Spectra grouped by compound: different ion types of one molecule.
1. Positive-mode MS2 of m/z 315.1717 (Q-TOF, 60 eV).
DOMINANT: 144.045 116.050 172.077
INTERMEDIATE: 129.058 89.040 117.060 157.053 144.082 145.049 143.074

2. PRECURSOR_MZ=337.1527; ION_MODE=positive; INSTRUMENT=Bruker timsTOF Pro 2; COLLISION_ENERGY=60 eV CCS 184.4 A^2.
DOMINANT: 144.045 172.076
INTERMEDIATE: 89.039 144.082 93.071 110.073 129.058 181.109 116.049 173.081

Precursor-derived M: 314.1644 from 315.1717 as [M+H]+; 314.1635 from 337.1527 as [M+Na]+.
Q: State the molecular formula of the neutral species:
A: C18H22N2O3
Q: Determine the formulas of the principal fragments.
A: from the [M+H]+ precursor, 172.077 C11H10NO+, 157.053 C10H7NO+, 144.045 C9H6NO+, 129.058 C9H7N+, 116.050 C8H6N+
Q: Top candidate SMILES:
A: c1c(C(=O)N(CC(C)C(=O)O)C2CC2)c2ccccc2n1CC
Q: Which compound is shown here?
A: 3-[N-cyclopropyl-1-(1-ethyl-1H-indol-3-yl)formamido]-2-methylpropanoic acid
